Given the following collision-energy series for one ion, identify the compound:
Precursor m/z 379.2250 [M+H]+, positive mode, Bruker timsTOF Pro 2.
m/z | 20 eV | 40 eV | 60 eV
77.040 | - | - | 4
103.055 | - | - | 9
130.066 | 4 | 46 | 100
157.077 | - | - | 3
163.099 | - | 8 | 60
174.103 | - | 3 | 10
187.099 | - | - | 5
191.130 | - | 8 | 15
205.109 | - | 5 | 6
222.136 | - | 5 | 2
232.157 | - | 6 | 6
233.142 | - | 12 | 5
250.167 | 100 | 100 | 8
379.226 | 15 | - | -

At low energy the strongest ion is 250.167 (C12H20N5O+), but at high energy 130.066 (C9H8N+) outgrows it.
Q: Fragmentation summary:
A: 250.167 C12H20N5O+; 233.142 C12H17N4O+; 191.130 C10H15N4+; 174.103 C10H12N3+; 163.099 C8H11N4+; 130.066 C9H8N+
Q: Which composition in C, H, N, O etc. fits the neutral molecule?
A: C21H26N6O
Q: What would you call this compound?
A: 4-[(3R)-3-{[(1H-indol-7-yl)methyl]amino}pyrrolidin-1-yl]-N,5,6-trimethylpyrimidine-2-carboxamide
Q: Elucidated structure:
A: CNC(=O)c1nc(C)c(C)c(N2CCC(NCc3cccc4cc[nH]c34)C2)n1
